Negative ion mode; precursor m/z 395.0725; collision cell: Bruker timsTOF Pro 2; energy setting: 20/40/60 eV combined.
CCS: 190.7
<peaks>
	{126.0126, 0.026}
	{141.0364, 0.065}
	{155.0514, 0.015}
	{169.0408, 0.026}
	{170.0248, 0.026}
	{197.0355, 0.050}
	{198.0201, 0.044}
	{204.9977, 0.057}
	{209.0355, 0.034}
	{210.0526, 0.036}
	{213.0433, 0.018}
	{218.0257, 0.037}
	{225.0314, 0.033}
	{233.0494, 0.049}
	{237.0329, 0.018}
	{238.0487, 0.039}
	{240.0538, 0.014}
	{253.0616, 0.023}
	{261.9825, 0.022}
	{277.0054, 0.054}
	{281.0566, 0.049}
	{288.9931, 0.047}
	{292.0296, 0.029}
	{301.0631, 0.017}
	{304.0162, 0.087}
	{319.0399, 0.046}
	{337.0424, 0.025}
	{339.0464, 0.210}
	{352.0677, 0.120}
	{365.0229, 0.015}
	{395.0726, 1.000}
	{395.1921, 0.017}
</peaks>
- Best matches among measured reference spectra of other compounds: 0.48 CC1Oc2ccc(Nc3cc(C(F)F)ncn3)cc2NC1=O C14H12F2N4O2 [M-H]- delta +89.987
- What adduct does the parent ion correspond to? [M-H]-
- Suggest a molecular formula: C17H17FN2O6S
- Annotate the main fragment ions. 352.0677 C16H15FNO5S-; 339.0464 C14H12FN2O5S-; 304.0162 C13H8N2O5S-
- Can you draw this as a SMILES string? COc1cc(F)c(S(=O)(=O)Nc2ccc3c(c2)NC(=O)C(C)O3)cc1OC
